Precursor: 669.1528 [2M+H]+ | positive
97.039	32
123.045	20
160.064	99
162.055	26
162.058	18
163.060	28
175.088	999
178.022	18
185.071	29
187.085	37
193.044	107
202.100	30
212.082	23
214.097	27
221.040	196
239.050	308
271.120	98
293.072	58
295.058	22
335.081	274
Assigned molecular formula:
C14H14N4O4S
Major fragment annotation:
335.081 C14H15N4O4S+; 193.044 C9H9N2OS+; 175.088 C10H11N2O+; 97.039 C4H5N2O+
Putative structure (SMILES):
COc1cccc(-n2ccnc2S(=O)(=O)Cc2noc(C)n2)c1
MS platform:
Bruker timsTOF Pro 2
Energy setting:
60 eV
CCS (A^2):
241.9
